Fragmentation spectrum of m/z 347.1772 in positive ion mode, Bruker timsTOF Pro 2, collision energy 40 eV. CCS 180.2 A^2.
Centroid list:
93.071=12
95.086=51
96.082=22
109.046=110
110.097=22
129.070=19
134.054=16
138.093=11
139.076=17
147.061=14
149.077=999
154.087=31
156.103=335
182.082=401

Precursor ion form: [M+H]+
Computed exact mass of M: 346.1693
Molecular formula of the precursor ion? C19H24FN2O3+
Top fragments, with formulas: 182.082 C9H12NO3+, 156.103 C8H14NO2+, 149.077 C10H10F+, 109.046 C7H6F+, 95.086 C7H11+
The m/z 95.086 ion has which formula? C7H11+
Q: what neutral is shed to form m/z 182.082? C10H12FN
Marker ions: 109.046 = fluorobenzyl
Formula: C19H23FN2O3
What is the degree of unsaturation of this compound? 9
Which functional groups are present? lactone, urea, benzene ring, piperidine, aryl fluoride
Output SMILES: O=C(NC1CCCc2cc(F)ccc21)N1CCC2(CCOC2=O)CC1
